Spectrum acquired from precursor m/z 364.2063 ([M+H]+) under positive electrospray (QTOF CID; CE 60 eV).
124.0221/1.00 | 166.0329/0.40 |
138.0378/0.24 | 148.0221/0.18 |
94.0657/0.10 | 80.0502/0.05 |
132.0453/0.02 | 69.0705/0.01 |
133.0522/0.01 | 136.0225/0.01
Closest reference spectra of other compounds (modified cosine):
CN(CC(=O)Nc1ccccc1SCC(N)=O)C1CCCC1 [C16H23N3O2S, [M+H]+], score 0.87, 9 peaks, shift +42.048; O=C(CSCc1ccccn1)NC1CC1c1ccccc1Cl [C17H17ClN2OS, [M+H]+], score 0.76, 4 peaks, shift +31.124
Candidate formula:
C19H29N3O2S
Fragmentation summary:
166.0329 C8H8NOS+; 138.0378 C7H8NS+; 124.0221 C6H6NS+
Product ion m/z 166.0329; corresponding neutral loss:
C11H22N2O
Can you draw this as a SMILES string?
CN(CC(=O)Nc1ccccc1SCC(N)=O)C1CCCCCCC1
Name:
2-[(2-{2-[cyclooctyl(methyl)amino]acetamido}phenyl)sulfanyl]acetamide
